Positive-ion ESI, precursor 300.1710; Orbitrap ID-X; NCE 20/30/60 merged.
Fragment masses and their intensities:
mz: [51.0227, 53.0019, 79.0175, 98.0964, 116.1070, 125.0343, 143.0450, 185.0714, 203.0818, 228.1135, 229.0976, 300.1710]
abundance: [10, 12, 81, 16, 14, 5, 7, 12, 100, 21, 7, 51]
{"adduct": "[M+H]+", "formula": "C17H21N3O2", "smiles": "CCC1CN(C(=O)c2cc(Cc3ccccc3)[nH]n2)CCO1"}
